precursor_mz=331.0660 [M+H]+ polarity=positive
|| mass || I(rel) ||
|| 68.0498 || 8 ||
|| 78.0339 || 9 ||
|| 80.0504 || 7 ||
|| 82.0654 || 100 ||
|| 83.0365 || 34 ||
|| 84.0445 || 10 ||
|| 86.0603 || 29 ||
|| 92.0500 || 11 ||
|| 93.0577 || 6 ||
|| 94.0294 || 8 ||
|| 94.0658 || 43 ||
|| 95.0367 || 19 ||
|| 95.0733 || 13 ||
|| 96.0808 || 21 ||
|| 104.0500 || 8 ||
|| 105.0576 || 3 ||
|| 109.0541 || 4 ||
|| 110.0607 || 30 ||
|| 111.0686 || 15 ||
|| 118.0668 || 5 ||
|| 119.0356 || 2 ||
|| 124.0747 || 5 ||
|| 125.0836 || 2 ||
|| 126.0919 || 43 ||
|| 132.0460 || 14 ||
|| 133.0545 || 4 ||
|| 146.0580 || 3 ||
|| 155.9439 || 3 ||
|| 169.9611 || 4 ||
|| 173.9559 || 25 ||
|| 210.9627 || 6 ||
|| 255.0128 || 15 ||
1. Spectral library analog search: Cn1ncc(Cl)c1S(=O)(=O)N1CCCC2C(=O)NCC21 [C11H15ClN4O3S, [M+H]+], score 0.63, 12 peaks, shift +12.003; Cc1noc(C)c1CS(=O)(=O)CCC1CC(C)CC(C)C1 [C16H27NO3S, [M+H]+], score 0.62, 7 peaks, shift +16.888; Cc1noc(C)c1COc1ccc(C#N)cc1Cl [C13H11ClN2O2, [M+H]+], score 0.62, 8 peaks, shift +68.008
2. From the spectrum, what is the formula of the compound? C13H19BrN2O3
3. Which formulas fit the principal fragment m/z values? 126.0919 C7H12NO+, 94.0658 C6H8N+, 82.0654 C5H8N+
4. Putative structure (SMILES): COC(CN1CCC(Oc2cncc(Br)c2)C1)OC
5. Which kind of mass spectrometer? Bruker timsTOF Pro 2
6. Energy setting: 60 eV
7. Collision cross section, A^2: 169.9
